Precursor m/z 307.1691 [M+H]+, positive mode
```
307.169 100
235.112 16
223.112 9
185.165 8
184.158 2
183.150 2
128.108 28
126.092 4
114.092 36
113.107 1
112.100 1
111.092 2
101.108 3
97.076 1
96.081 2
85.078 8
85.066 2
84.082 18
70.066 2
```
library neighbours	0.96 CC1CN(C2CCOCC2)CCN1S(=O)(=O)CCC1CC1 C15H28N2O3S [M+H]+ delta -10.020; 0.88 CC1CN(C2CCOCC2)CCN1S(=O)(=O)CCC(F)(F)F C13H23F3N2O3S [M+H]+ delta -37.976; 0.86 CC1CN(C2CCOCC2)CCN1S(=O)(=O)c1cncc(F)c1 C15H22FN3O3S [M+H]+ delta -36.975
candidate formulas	C12H24FN4O2P (-0.9 ppm), C13H24ClFN4O (-1.4 ppm), C13H26N2O4S (+1.6 ppm), C8H21F3N6O3 (-2.9 ppm), C15H28Cl2N2 (-3.7 ppm); 24 CHNOPSFCl formulas within 10 ppm
formula	C13H26N2O4S
precursor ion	C13H27N2O4S+
smiles	COCCS(=O)(=O)N1CCN(C2CCOCC2)CC1C
instrument	Bruker timsTOF Pro 2
collision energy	20/40/60 eV combined
ccs	169.8
